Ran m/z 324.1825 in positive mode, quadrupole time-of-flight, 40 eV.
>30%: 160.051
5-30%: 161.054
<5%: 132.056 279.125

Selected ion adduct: [M+H]+
Formulas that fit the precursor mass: C18H21N5O (+1.9 ppm), C15H27F2NO2S (+6.7 ppm), C15H25N5OS (-8.5 ppm), C11H26N5O4P (+9.2 ppm); 22 CHNOPSFCl formulas within 10 ppm
Write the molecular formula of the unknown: C18H21N5O
What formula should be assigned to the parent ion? C18H22N5O+
Give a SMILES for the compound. Cc1ccn2ncc(C(=O)Nc3ccccc3CCN(C)C)c2n1
Give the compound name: N-{2-[2-(dimethylamino)ethyl]phenyl}-5-methylpyrazolo[1,5-a]pyrimidine-3-carboxamide
